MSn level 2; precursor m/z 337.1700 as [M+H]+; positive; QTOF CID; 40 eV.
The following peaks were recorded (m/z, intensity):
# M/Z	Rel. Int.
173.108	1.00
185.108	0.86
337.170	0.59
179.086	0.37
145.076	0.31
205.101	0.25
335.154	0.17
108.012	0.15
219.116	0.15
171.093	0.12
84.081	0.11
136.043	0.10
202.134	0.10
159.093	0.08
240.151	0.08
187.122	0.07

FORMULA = C16H24N4O2S
SMILES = CS(=O)(=O)NCCCN1CCCC(c2nc3ccccc3[nH]2)C1
